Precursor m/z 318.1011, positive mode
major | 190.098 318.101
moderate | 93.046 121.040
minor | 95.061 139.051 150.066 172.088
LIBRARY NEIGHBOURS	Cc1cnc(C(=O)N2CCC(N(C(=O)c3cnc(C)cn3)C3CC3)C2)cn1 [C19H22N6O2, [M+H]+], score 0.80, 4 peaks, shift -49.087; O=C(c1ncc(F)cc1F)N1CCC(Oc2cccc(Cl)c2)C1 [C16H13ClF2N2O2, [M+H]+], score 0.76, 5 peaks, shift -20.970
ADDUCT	[M+H]+
FORMULA	C16H16ClN3O2
FRAGMENTS	190.098 C10H12N3O+, 121.040 C6H5N2O+, 93.046 C5H5N2+
SMILES	Cc1cc(C(=O)N2CCC(Oc3ccccc3Cl)C2)ncn1
INSTRUMENT	Bruker timsTOF Pro 2
COLLISION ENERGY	20 eV
CCS	170.1
